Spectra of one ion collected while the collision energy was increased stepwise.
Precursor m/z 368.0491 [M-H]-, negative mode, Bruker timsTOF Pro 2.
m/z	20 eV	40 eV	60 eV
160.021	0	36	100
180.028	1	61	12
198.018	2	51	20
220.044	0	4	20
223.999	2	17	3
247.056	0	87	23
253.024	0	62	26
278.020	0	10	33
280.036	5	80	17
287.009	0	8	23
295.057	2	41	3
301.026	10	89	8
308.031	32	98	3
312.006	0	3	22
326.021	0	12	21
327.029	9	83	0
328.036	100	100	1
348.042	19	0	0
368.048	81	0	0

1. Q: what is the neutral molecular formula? C16H11F4N3OS
2. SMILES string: Cc1nsc2ncc(C(=O)NC(c3ccc(F)cc3)C(F)(F)F)cc12
3. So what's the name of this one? 3-methyl-N-[2,2,2-trifluoro-1-(4-fluorophenyl)ethyl]-[1,2]thiazolo[5,4-b]pyridine-5-carboxamide
